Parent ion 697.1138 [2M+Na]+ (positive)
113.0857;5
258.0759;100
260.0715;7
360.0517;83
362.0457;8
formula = C13H17F2NO3S2
fragments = 258.0759 C12H14F2NOS+
groups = amide; sulfone; thioether; benzene ring; aryl fluoride
smiles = CC(CS(C)(=O)=O)N(C)C(=O)CSc1ccc(F)c(F)c1
name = 2-[(3,4-difluorophenyl)sulfanyl]-N-(1-methanesulfonylpropan-2-yl)-N-methylacetamide
instrument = Bruker timsTOF Pro 2
collision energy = 60 eV
ccs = 231.7
